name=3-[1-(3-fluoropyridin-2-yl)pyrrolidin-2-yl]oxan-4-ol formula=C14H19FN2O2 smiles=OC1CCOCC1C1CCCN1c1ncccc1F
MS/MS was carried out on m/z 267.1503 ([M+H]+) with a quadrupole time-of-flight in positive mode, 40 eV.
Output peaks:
165.083:100 125.051:92 96.025:13 113.052:11 249.141:10 79.055:9 91.055:9 81.071:8 151.067:6 150.060:6 177.083:6 123.036:6 163.067:5 139.067:4 179.098:4 77.040:4 137.052:3 98.041:3 83.050:3 191.099:3
CCS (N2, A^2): 155.1
